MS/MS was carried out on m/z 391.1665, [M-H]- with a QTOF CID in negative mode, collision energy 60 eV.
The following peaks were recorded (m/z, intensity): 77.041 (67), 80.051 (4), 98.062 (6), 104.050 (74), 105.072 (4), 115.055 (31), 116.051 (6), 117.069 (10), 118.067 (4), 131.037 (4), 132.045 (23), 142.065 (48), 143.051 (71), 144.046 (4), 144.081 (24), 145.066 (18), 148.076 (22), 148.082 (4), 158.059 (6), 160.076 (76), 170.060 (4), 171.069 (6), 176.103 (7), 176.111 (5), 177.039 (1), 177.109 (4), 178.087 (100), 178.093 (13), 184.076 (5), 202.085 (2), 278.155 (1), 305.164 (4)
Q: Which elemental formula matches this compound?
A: C23H24N2O4
Q: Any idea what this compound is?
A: 4-[2-(2-acetyl-1,2-dihydroisoquinolin-1-yl)acetamido]-4-phenylbutanoic acid
Q: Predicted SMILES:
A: CC(=O)N1C=Cc2ccccc2C1CC(=O)NC(CCC(=O)O)c1ccccc1
